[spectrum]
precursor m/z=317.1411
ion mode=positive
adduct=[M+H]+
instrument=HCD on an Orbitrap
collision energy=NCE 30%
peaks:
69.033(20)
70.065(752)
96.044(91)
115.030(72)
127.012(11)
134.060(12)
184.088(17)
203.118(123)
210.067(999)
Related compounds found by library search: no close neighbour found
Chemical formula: C16H17FN4O2
Formula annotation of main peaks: 210.067 C9H9FN3O2+; 203.118 C12H15N2O+; 115.030 C4H4FN2O+; 96.044 C5H6NO+; 70.065 C4H8N+
Canonical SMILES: Cc1ccc(NC(=O)N2CCC(Oc3ncc(F)cn3)C2)cc1
